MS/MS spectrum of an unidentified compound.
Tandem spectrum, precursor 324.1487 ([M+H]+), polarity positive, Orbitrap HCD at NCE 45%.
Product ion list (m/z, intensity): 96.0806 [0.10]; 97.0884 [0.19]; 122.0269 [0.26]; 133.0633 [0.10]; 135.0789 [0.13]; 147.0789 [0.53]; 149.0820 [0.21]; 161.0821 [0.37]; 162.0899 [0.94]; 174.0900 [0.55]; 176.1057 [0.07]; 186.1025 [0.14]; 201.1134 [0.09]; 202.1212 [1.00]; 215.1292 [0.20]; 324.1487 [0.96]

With [M+H]+ as the ion type, we get M = 324.1487 - 1.0073 = 323.1414.
17 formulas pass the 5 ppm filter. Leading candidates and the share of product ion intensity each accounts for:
C14H21N5O2S -0.5 ppm, 100%
C12H15F2N9 -1.3 ppm, 100%
C14H18F5N3 -2.1 ppm, 59%
C9H16F3N9O -4.9 ppm, 92%
Fragments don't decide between C14H21N5O2S and C12H15F2N9 here. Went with C14H21N5O2S (-0.5 ppm, RDBE 7).
Top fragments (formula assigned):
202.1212 C11H14N4+, loss of C3H8NO2S
174.0900 C9H10N4+, loss of C5H12NO2S
162.0899 C8H10N4+, loss of C6H12NO2S
161.0821 C8H9N4+, loss of C6H13NO2S
122.0269 C3H8NO2S+, loss of C11H14N4
Fragment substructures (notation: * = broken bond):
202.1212 *CCCN(C*)c1cc(C)nc2ccnn12
122.0269 *C(*)N(C)S(C)(=O)=O
Verdict: N-methyl-N-(1-{5-methylpyrazolo[1,5-a]pyrimidin-7-yl}piperidin-3-yl)methanesulfonamide, formula C14H21N5O2S, SMILES c12ccnn1c(N1CCCC(N(C)S(C)(=O)=O)C1)cc(C)n2.
